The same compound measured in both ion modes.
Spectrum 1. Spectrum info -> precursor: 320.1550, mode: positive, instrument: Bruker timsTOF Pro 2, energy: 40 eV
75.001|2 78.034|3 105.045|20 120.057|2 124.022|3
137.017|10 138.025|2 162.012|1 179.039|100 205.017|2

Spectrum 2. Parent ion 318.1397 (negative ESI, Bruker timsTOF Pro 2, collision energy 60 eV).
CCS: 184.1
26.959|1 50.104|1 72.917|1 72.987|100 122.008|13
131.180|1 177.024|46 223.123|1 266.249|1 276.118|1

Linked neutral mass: 319.1477 from 320.1550 as [M+H]+; 319.1470 from 318.1397 as [M-H]-
{"formula": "C15H21N5OS", "fragments": "from the [M-H]- precursor, 177.024 C7H5N4S-", "smiles": "CCC(CC)(CC)NC(=O)Nc1nnc(-c2ccccn2)s1"}
